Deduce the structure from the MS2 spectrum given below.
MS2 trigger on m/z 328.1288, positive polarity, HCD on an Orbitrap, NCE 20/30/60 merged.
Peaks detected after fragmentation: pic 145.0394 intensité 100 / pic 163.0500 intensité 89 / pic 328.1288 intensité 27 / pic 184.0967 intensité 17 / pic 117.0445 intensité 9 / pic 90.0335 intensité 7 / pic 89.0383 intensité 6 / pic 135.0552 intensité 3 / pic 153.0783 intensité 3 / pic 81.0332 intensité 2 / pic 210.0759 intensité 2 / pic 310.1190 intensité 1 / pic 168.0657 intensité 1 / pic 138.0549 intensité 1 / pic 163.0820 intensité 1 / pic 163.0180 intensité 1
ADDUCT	[M+H]+
FORMULA	C17H17N3O4
SMILES	COc1cc(NC(=O)c2n[nH]c3ccccc23)cc(OC)c1OC
